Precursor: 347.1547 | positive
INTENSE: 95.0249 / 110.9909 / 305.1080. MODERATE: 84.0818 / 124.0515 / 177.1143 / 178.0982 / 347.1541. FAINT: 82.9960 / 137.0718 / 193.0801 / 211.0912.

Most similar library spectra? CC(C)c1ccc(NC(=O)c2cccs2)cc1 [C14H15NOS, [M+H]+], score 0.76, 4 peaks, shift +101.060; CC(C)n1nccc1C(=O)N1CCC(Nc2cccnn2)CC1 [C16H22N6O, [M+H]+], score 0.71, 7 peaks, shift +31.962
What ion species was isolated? [M+H]+
What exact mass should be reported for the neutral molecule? 346.1463
Candidate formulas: C17H22N4O2S (+3.1 ppm), C16H24ClF5 (-3.6 ppm), C21H24ClFO (-7.4 ppm), C10H23FN4O8 (-7.4 ppm), C11H27FN4O3S2 (-9.9 ppm); 67 CHNOPSFCl formulas within 10 ppm
Determine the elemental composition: C17H22N4O2S
Losses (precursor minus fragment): C3H6 (propene) to 305.1080
Equivalents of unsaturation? 9
Enter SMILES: N1(C(=O)c2ccnn2C(C)C)CCC(NC(=O)c2ccsc2)CC1
Which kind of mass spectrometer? Bruker timsTOF Pro 2
Collision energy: 20/40/60 eV combined
Collision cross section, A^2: 183.8
